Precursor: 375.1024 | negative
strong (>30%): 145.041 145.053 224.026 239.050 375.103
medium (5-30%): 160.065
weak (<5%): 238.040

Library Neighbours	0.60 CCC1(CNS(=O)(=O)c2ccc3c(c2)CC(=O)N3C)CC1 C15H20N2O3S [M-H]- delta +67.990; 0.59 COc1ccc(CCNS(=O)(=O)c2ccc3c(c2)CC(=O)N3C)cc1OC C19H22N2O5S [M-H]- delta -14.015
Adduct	[M-H]-
Candidate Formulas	C18H20N2O5S (+1.0 ppm), C10H20Cl2F2N8O (-2.2 ppm), C20H22Cl2N2O (-3.3 ppm), C13H26FO7PS (-6.4 ppm); 137 CHNOPSFCl formulas within 10 ppm
Formula	C18H20N2O5S
Groups	lactam, methoxy, sulfonamide, benzene ring
Name	N-[(3,4-dimethoxyphenyl)methyl]-1-methyl-2-oxo-2,3-dihydro-1H-indole-5-sulfonamide
Smiles	COc1ccc(CNS(=O)(=O)c2ccc3c(c2)CC(=O)N3C)cc1OC
Instrument	Bruker timsTOF Pro 2
Collision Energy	stepped 20/40/60 eV
Ccs	183.1
